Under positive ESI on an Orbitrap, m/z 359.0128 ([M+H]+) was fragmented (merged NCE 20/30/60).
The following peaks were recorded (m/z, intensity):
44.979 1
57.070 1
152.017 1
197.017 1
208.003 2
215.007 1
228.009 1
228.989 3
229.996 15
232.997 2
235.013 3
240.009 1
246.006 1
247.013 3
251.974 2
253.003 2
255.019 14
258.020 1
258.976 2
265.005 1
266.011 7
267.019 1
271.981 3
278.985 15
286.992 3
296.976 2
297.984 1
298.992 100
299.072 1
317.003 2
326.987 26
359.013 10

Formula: C14H9F3N2O2S2
Smiles: COC(=O)c1cc(C(F)(F)F)nc(SCc2cccs2)c1C#N
